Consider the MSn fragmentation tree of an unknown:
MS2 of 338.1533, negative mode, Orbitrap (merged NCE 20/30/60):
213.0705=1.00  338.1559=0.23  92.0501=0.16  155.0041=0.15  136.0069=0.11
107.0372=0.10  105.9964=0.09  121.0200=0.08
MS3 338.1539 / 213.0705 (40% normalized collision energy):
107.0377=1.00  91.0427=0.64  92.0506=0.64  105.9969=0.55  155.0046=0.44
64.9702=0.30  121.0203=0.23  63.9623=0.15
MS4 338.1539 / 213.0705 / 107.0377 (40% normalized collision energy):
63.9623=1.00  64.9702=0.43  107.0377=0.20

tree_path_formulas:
C16H24N3O3S-, minus C7H11NO gives C9H13N2O2S-, minus C3H8NOS gives C6H5NO-
1. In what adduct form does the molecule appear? [M-H]-
2. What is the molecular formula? C16H25N3O3S
3. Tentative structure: CC(C)NS(=O)(=O)c1ccc(NC(=O)NC2CCCCC2)cc1
